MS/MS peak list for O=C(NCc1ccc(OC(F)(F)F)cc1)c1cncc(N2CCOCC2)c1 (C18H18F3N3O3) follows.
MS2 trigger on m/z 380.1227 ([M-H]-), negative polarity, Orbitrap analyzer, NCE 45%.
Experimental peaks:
[84.9902, 54%]; [94.0294, 100%]; [155.0278, 12%]; [163.0874, 18%]; [216.0277, 8%]
